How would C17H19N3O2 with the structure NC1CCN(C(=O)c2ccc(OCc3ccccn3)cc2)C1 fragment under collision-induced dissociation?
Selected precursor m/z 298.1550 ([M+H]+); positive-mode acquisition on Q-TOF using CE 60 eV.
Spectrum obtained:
65.0390; 13.3 <C5H5+> | 92.0496; 100.0 <C6H6N+> | 93.0587; 3.7 <C6H7N+> | 117.0596; 2.2 | 154.0653; 11.7 <C11H8N+> | 156.0804; 5.0 <C11H10N+> | 166.0649; 2.2 <C12H8N+> | 183.0678; 2.6 <C12H9NO+>
